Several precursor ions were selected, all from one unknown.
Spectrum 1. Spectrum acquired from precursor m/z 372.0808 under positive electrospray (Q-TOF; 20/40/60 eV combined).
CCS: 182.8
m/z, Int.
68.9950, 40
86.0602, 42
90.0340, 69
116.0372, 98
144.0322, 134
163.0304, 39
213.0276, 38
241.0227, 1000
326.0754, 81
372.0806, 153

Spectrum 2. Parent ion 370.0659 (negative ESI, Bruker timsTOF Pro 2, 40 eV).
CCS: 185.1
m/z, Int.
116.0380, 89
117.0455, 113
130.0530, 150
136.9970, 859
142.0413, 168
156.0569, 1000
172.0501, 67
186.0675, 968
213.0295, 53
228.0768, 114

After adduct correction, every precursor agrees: 371.0735 from 372.0808 as [M+H]+, 371.0732 from 370.0659 as [M-H]-.
formula	C15H12F3N3O5
fragments	from the [M-H]- precursor, 186.0675 C10H8N3O-, 156.0569 C9H6N3-, 142.0413 C8H4N3-, 136.9970 C3F3N2O-, 130.0530 C5H8NO3-
smiles	O=C(O)C1CN(C(=O)c2ccc(-c3noc(C(F)(F)F)n3)cc2)CCO1
